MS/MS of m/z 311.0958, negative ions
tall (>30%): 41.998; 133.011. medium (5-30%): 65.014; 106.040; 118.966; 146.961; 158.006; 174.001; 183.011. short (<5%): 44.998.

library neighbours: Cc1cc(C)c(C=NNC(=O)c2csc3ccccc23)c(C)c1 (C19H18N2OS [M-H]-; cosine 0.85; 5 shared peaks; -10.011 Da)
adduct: [M-H]-
neutral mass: 312.1045
candidate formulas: C13H22F2O2S2 (+0.5 ppm), C10H19Cl2FN6 (-0.5 ppm), C8H15ClF2N8O (+1.7 ppm), C14H18FN2O3P (-2.7 ppm), C16H16N4OS (-4.5 ppm); 26 CHNOPSFCl formulas within 5 ppm
formula: C16H16N4OS
fragments: 174.001 C9H4NOS-; 158.006 C9H4NS-; 133.011 C8H5S-; 106.040 C5H4N3-; 41.998 CNO-
diagnostic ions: 41.998 = cyanate
groups: amide, benzene ring, thiophene, pyrazole
smiles: CCn1ncc(C=NNC(=O)c2csc3ccccc23)c1C
instrument: Orbitrap ID-X
collision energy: NCE 60
